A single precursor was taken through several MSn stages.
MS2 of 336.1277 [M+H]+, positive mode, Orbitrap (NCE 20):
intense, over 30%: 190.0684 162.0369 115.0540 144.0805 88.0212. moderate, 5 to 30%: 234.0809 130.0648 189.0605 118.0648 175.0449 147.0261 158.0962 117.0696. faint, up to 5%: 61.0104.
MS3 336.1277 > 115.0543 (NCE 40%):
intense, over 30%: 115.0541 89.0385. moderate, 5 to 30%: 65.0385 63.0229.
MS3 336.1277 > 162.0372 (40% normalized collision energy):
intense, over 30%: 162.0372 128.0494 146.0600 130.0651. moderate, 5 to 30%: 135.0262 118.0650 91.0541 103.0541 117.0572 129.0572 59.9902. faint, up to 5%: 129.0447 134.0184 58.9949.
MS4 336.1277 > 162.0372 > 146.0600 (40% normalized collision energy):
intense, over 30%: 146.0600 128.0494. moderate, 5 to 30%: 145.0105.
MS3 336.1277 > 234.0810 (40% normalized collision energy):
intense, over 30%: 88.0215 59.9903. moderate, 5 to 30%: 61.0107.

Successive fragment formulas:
C18H18N5S+ -(C9H11N5S)-> C9H7+
C18H18N5S+ -(C8H6)-> C10H12N5S+
formula	C18H17N5S
smiles	C(#Cc1ccccc1)CNCCSc1nnnn1-c1ccccc1
